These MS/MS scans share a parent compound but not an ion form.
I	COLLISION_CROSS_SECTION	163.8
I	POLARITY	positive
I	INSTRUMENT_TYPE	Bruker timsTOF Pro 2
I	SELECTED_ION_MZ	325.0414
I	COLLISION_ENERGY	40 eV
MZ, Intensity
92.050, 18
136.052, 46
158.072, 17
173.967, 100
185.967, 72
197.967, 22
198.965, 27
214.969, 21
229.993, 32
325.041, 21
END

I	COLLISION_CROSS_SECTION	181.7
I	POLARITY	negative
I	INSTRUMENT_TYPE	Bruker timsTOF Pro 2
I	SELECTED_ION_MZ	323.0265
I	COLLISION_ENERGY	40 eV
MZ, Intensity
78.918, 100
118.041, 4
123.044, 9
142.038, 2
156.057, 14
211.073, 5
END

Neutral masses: 324.0341 from 325.0414 as [M+H]+; 324.0338 from 323.0265 as [M-H]-.
Composition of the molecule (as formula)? C11H13BrN6O. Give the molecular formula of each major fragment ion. from the [M+H]+ precursor, 229.993 C7H9BrN3O+, 197.967 C6H5BrN3+, 185.967 C5H5BrN3+, 173.967 C4H5BrN3+, 136.052 C6H6N3O+. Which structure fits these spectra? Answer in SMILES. COC1CN(c2ncncc2Br)CC1c1c[nH]nn1. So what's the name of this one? 5-bromo-4-[(3S,4S)-3-methoxy-4-(1H-1,2,3-triazol-4-yl)pyrrolidin-1-yl]pyrimidine.
